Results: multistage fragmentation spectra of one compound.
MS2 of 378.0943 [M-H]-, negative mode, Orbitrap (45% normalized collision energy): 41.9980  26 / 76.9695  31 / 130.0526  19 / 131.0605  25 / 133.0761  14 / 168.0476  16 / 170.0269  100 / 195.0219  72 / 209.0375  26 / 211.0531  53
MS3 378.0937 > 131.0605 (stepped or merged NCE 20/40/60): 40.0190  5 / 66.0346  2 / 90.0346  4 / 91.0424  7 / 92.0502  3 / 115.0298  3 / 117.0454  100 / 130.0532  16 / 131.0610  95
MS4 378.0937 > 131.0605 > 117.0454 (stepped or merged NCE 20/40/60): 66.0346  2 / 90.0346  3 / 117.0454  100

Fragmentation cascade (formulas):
C17H20N3O3S2- -(C9H13NO3S2)-> C8H7N2- -(CH2)-> C7H5N2-
Which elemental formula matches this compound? C17H21N3O3S2. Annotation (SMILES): CCCc1cc(C(=O)NN=C(C)c2ccc(NS(C)(=O)=O)cc2)cs1.
